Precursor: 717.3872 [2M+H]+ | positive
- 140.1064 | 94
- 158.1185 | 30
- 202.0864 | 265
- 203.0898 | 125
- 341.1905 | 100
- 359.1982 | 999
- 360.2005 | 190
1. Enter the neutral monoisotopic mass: 358.1893
2. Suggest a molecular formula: C20H26N2O4
3. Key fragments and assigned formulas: 359.1982 C20H27N2O4+; 202.0864 C12H12NO2+; 140.1064 C8H14NO+
4. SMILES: O=C(O)CCC1CCCN(C(=O)Cc2ccc(N3CCCC3=O)cc2)C1
5. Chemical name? 3-(1-{2-[4-(2-oxopyrrolidin-1-yl)phenyl]acetyl}piperidin-3-yl)propanoic acid
6. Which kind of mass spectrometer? Bruker timsTOF Pro 2
7. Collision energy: 40 eV
8. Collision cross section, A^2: 258.6
